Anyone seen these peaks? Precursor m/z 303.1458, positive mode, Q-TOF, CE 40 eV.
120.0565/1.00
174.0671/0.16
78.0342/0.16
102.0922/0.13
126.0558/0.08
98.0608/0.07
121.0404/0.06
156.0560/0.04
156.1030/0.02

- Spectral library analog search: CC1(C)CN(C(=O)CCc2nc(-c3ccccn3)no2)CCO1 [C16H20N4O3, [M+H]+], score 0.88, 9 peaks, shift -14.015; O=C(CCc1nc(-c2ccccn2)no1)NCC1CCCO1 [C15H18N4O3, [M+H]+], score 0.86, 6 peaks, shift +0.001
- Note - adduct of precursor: [M+H]+
- Molecular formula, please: C15H18N4O3
- Which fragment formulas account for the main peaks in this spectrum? 174.0671 C9H8N3O+; 120.0565 C6H6N3+; 78.0342 C5H4N+
- Putative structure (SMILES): C1(C)COCCN1C(=O)CCc1nc(-c2ccccn2)no1
